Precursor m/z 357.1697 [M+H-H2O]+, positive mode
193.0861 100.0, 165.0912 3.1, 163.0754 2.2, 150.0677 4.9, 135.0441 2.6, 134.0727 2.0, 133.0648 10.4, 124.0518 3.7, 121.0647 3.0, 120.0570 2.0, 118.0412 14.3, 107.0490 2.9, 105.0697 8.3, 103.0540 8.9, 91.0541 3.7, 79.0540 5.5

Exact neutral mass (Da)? 374.1729
Formula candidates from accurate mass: C21H26O6 (+0.1 ppm), C15H27FN6S2 (+1.9 ppm), C22H22N4O2 (-3.4 ppm), C16H26F4O5 (+3.6 ppm), C14H23FN6O5 (+4.3 ppm); 41 CHNOPSFCl formulas within 5 ppm
Give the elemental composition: C21H26O6
Assign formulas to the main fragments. 193.0861 C11H13O3+, 133.0648 C9H9O+, 118.0412 C8H6O+, 105.0697 C8H9+, 103.0540 C8H7+
Based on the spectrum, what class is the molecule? Lignans, neolignans and related compounds
Natural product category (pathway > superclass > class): Shikimates and Phenylpropanoids; Lignans
Deduced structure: C=CCc1cc(OC)c(OC(C)C(O)c2ccc(O)c(OC)c2)c(OC)c1
Q: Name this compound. Myrislignan
Anyone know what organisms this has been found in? Myristica fragrans
Instrument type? Orbitrap ID-X
Which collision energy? NCE 15/20/60 merged
